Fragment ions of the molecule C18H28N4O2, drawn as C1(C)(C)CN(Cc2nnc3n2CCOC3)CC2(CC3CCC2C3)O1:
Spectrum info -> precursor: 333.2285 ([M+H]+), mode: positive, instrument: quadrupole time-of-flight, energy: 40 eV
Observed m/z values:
BIG PEAKS, 30-100%: 208.171 [C13H22NO+]
MID-SIZE PEAKS, 5-30%: 98.097 [C6H12N+]; 107.086 [C8H11+]; 178.160 [C12H20N+]
SMALL PEAKS, 0-5%: 79.055 [C6H7+]; 84.082 [C5H10N+]; 126.067 [C5H8N3O+]
Collision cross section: 183.8
